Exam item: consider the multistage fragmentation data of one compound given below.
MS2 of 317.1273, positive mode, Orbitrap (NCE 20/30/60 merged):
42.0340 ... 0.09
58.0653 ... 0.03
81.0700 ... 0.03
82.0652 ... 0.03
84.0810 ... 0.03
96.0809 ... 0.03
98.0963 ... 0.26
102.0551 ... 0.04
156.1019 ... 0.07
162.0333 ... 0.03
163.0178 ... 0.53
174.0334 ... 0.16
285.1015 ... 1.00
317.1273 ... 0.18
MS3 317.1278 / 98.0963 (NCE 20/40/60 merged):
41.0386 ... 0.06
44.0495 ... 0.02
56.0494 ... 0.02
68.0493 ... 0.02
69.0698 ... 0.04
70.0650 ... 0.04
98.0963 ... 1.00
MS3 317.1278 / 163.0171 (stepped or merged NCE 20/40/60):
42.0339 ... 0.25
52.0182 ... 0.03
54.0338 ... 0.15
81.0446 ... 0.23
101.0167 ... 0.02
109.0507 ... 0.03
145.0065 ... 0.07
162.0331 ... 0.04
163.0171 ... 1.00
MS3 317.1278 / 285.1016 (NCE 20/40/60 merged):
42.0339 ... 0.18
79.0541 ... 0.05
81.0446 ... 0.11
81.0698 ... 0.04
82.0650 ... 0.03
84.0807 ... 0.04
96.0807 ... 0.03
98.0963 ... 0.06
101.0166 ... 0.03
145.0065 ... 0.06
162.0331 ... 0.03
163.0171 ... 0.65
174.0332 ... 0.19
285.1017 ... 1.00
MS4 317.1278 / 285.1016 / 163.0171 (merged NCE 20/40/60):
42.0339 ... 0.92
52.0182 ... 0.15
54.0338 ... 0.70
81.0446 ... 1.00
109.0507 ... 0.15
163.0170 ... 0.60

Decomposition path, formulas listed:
C12H21N4O4S+, minus C6H9N3O4S gives C6H12N+
C12H21N4O4S+, minus CH4O gives C11H17N4O3S+
Ion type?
[M+H]+
Which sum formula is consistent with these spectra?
C12H20N4O4S
Any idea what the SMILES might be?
COC(=O)N1CCC(CNS(=O)(=O)c2cn(C)cn2)CC1
